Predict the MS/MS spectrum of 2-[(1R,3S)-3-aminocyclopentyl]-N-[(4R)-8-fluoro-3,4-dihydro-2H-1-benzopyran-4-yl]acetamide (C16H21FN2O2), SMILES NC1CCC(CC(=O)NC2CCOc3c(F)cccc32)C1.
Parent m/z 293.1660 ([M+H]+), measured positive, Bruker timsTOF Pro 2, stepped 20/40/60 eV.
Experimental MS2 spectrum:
```text
151.056, 100
293.167, 90
103.055, 51
123.062, 42
126.092, 32
77.039, 12
143.119, 11
84.082, 6
```
